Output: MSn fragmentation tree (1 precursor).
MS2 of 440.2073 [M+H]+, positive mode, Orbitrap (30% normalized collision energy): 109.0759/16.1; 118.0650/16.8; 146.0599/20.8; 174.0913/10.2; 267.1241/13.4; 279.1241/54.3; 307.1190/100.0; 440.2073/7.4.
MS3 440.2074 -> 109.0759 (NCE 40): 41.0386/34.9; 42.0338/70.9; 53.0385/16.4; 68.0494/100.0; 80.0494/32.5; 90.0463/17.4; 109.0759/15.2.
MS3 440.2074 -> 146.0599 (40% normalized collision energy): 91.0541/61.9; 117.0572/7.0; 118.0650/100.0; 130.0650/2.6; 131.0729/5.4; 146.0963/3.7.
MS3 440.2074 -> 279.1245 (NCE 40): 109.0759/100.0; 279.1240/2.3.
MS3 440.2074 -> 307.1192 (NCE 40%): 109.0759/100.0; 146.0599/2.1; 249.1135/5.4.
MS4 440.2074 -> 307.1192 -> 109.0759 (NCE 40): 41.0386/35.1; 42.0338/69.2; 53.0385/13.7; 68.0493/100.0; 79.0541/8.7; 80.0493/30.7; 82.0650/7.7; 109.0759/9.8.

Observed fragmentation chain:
C26H26N5O2+ -(C17H18N4O)-> C9H8NO+
C26H26N5O2+ -(C10H11NO)-> C16H15N4O+
C26H26N5O2+ -(C9H11N)-> C17H15N4O2+
1. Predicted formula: C26H25N5O2
2. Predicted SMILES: c1cccc2c1CCCN2C(=O)Cn1c(-n2nc(C)cc2C)nc(-c2ccccc2)cc1=O
